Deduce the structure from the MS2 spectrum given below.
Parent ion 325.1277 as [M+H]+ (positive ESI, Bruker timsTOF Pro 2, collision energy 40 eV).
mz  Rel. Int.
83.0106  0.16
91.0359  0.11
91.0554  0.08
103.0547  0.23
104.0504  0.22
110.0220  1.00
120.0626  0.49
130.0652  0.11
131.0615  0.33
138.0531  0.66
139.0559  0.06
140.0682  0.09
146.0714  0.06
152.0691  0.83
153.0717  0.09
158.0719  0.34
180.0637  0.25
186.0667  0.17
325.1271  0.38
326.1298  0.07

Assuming [M+H]+, what neutral mass results? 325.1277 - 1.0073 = 324.1204 Da.
Candidate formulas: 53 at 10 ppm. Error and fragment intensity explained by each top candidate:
C12H16F4N4O2 -1.6 ppm, 73%
C15H15F3N4O +1.9 ppm, 82%
C13H20F3N2O2P -3.2 ppm, 81%
C10H21F4N2O3P -6.7 ppm, 76%
C15H15F3N4O was retained as the molecular formula: +1.9 ppm, RDBE 9, best fragment agreement.
Fragment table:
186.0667 C10H8N3O+, loss of C5H8F3N
180.0637 C7H9F3NO+, loss of C8H7N3
152.0691 C6H9F3N+, loss of C9H7N3O
138.0531 C5H7F3N+, loss of C10H9N3O
120.0626 C5H8F2N+, loss of C10H8FN3O
110.0220 C3H3F3N+, loss of C12H13N3O
83.0106 C2H2F3+, loss of C13H14N4O
Cleaved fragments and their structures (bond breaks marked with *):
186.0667 *C(=O)Cn1cc(-c2ccccc2)nn1
180.0637 *CC(=O)N(CC(F)(F)F)C1CC1
138.0531 *N(CC(F)(F)F)C1CC1
83.0106 *CC(F)(F)F
Solution: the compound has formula C15H15F3N4O and SMILES O=C(Cn1cc(-c2ccccc2)nn1)N(CC(F)(F)F)C1CC1.
